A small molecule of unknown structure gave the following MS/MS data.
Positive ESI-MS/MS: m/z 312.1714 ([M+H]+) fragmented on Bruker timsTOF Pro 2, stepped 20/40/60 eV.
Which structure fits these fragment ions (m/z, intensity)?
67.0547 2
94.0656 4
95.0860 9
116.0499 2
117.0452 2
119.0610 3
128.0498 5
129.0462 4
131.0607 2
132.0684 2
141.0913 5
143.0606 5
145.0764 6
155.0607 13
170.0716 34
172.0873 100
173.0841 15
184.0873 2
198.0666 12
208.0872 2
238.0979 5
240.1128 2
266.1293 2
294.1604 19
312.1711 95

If [M+H]+ is correct, the neutral compound is 312.1714 - 1.0073 = 311.1641 Da.
At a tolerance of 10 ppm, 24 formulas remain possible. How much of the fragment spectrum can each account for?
C9H23FN7O2P +2.0 ppm, 90%
C18H21N3O2 +2.4 ppm, 98%
C8H22FN9OS -3.5 ppm, 59%
C8H19F2N9O2 +3.7 ppm, 96%
C11H18FN9O +7.4 ppm, 74%
The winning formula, C18H21N3O2, shows a +2.4 ppm deviation and RDBE 10.
Product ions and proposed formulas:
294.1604 C18H20N3O+, loss of water (H2O)
198.0666 C11H8N3O+, loss of C7H14O
173.0841 C11H11NO+, loss of C7H11N2O
172.0873 C10H10N3+, loss of C8H12O2
170.0716 C10H8N3+, loss of C8H14O2
155.0607 C10H7N2+, loss of C8H15NO2
95.0860 C7H11+, loss of C11H11N3O2
Which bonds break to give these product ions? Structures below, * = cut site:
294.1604 *CCC(CC(*)CC)C(=O)Nc1ccc(-c2ncccn2)cc1
198.0666 *C(=O)Nc1ccc(-c2ncccn2)cc1
172.0873 *Nc1ccc(-c2ncccn2)cc1
170.0716 *Nc1ccc(-c2ncccn2)cc1
The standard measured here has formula C18H21N3O2 and structure CCC1CC(C(=O)Nc2ccc(-c3ncccn3)cc2)CCO1.
